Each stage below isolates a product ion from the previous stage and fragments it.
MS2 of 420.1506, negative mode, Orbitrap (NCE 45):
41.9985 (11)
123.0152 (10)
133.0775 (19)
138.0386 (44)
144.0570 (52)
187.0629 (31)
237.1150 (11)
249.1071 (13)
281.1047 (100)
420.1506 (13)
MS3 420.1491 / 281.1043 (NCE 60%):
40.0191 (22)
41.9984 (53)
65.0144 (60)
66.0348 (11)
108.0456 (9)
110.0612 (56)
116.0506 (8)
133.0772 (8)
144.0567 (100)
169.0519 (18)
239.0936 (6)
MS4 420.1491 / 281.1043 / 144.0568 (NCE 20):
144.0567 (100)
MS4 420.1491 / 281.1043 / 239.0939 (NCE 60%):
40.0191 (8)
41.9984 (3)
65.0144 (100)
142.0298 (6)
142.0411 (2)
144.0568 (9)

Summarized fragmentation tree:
C22H22N5O2S-, minus C7H9NS gives C15H13N4O2-, minus C7H7NO2 gives C8H6N3-
C22H22N5O2S-, minus C7H9NS gives C15H13N4O2-, minus C2H2O gives C13H11N4O-
Question: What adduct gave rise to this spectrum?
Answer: [M-H]-
Question: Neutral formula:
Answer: C22H23N5O2S
Question: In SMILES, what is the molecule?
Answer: CSc1cccc(NC(=O)C2CCN(C(=O)c3cc(-c4ccncc4)n[nH]3)CC2)c1
Question: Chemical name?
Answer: N-[3-(METHYLSULFANYL)PHENYL]-1-[5-(PYRIDIN-4-YL)-1H-PYRAZOLE-3-CARBONYL]PIPERIDINE-4-CARBOXAMIDE
